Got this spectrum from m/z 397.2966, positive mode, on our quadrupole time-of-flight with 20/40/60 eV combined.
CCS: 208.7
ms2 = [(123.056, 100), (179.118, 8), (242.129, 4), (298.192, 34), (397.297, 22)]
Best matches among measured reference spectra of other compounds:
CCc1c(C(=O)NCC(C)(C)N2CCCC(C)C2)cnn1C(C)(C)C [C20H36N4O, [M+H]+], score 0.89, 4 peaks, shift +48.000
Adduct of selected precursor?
[M+H]+
Exact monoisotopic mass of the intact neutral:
396.2889
What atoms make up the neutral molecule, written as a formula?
C24H36N4O
Key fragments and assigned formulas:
298.192 C18H24N3O+; 242.129 C14H16N3O+; 179.118 C10H15N2O+; 123.056 C6H7N2O+
Tentative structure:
Cc1nn(C(C)(C)C)c(C)c1C(=O)NCC(c1ccccc1)N1CCC(C)CC1
